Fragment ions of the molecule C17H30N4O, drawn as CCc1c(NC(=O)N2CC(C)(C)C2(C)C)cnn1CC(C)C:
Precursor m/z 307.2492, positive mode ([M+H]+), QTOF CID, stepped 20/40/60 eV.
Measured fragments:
#mz|height
307.2499|100
223.1569|5
194.1298|83
138.0670|55
114.1281|2
110.0354|9
Collision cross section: 184.7
